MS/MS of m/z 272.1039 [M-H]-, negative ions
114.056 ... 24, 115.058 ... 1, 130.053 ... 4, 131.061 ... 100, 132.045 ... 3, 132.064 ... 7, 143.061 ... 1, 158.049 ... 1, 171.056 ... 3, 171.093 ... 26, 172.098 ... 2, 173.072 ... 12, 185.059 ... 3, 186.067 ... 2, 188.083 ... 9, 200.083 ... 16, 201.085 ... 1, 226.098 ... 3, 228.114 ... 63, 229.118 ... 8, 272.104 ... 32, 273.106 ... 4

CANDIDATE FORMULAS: C14H15N3O3 (-0.6 ppm), C11H22ClF2NS (-6.5 ppm), C7H20FN5OS2 (+6.8 ppm), C10H11N9O (+9.2 ppm); 24 CHNOPSFCl formulas within 10 ppm
FORMULA: C14H15N3O3
SMILES: c1(C)ccn2ncc(C(=O)N(CC(=O)O)C3CC3)c2c1
INSTRUMENT: Bruker timsTOF Pro 2
COLLISION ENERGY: 20 eV
CCS: 186.6
